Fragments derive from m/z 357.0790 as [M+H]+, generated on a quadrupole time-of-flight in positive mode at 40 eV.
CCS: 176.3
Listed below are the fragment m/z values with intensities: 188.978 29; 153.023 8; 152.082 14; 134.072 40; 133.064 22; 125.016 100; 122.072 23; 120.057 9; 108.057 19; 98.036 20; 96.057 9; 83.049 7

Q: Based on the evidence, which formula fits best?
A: C14H17ClN4O3S
Q: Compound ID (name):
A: 2-chloro-6-methyl-N-{[(2R,5S)-5-(1H-1,2,4-triazol-5-yl)oxolan-2-yl]methyl}benzene-1-sulfonamide
Q: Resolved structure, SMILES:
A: Cc1cccc(Cl)c1S(=O)(=O)NCC1CCC(c2ncn[nH]2)O1
